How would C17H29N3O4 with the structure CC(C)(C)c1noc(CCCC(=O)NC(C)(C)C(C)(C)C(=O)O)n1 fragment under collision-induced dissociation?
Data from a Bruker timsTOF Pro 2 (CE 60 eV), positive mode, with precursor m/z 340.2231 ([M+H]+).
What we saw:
#M/Z	Int.
66.034	28
69.009	95
83.086	999
86.060	614
93.053	20
96.045	58
97.028	23
100.075	27
101.097	219
111.056	122
139.052	51
141.104	80
195.113	36
Ion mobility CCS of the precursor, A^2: 185.8
